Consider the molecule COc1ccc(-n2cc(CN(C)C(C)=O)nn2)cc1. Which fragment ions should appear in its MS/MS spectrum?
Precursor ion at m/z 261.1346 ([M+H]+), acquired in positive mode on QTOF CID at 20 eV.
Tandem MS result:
(117.0577 3)  (145.0525 13)  (160.0764 100)  (191.1184 5)  (219.1247 14)[C11H15N4O+]
(261.1356 3)[C13H17N4O2+]
